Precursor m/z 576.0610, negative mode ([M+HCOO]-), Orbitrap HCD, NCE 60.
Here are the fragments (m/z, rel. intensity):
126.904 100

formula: C21H21F3IN3O2
class: Benzoic acids and derivatives
smiles: O=C(c1ccc(F)c(F)c1Nc1ccc(I)cc1F)N1CC(O)(C2CCCCN2)C1
name: Cobimetinib
